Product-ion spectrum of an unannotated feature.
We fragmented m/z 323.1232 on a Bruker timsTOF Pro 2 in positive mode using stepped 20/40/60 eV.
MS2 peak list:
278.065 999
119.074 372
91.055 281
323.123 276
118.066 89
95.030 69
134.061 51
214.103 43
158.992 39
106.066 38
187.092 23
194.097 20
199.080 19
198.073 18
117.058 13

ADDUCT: [M+H]+
FRAGMENTS: 278.065 C14H13FNO2S+, 158.992 C6H4FO2S+, 95.030 C6H4F+
NEUTRAL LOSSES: C2H7N (dimethylamine or ethylamine) to 278.065
FORMULA: C16H19FN2O2S
GROUPS: tertiary amine, aniline nitrogen, sulfonamide, benzene ring, aryl fluoride
SMILES: Cc1ccc(CN(C)C)cc1NS(=O)(=O)c1ccccc1F
NAME: N-{5-[(dimethylamino)methyl]-2-methylphenyl}-2-fluorobenzene-1-sulfonamide
